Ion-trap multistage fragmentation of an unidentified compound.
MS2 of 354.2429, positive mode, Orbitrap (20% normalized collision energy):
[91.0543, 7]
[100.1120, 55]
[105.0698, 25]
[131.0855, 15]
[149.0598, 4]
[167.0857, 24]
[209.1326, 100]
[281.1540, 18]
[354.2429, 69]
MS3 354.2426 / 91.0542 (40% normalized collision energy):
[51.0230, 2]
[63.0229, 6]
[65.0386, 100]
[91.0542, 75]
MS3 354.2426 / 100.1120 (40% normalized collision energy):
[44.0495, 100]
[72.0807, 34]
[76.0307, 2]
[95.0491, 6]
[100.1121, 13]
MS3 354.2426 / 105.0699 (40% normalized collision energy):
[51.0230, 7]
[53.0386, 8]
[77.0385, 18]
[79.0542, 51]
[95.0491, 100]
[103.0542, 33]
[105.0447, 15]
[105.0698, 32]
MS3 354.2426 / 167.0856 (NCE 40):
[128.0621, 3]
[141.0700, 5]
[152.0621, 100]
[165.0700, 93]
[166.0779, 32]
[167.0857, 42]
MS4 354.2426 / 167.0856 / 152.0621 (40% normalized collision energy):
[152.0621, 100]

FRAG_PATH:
C23H32NO2+, minus C17H18O2 gives C6H14N+
C23H32NO2+, minus C10H21NO2 gives C13H11+, minus CH3 gives C12H8+
Question: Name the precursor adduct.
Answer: [M+H]+
Question: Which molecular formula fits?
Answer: C23H31NO2
Question: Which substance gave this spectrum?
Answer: proadifen
Question: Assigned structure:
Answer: CCCC(C(=O)OCCN(CC)CC)(c1ccccc1)c1ccccc1
